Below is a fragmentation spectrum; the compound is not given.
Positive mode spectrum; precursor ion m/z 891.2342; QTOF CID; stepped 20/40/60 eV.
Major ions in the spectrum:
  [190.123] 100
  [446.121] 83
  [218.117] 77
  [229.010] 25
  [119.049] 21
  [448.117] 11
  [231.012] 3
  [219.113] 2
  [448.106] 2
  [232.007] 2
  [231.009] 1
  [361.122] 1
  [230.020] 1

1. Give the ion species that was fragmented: [2M+H]+
2. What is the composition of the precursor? C42H47N6O8S4+
3. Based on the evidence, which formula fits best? C21H23N3O4S2
4. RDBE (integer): 12
5. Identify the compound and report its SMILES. Cc1cccc(C(=O)NC(C(=O)Nc2nc3ccc(S(C)(=O)=O)cc3s2)C(C)C)c1
6. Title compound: (2S)-N-(6-methanesulfonyl-1,3-benzothiazol-2-yl)-3-methyl-2-[(3-methylphenyl)formamido]butanamide
